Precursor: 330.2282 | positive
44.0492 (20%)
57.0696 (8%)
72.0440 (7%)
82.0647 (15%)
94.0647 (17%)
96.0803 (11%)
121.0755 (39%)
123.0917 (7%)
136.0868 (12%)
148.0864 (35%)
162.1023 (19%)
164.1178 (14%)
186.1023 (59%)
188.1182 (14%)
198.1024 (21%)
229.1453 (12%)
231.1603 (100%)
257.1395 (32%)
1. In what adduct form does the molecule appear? [M+H]+
2. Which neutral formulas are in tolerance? C18H35NS2 (-0.5 ppm), C18H27N5O (-1.9 ppm), C10H29ClFN9 (-2.8 ppm); 5 CHNOPSFCl formulas within 5 ppm
3. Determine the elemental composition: C18H27N5O
4. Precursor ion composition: C18H28N5O+
5. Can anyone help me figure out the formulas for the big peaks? 257.1395 C14H17N4O+, 231.1603 C13H19N4+, 198.1024 C12H12N3+, 186.1023 C11H12N3+, 162.1023 C9H12N3+, 148.0864 C8H10N3+, 121.0755 C7H9N2+, 44.0492 C2H6N+
6. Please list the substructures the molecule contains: urea, pyrrolidine
7. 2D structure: CC(C)(C)NC(=O)N1CC2CN(c3ccc(C4CC4)nn3)CC2C1
8. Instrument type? Orbitrap ID-X
9. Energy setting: NCE 60%
